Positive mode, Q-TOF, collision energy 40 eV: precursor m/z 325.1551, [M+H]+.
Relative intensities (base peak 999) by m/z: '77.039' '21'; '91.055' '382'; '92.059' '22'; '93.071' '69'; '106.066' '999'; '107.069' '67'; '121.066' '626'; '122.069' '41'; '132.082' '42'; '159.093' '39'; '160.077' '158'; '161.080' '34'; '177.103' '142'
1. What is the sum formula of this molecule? C19H20N2O3
2. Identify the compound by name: 2-(2-methoxyphenyl)-N-(2-oxo-1-phenylpyrrolidin-3-yl)acetamide
3. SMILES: COc1ccccc1CC(=O)NC1CCN(c2ccccc2)C1=O
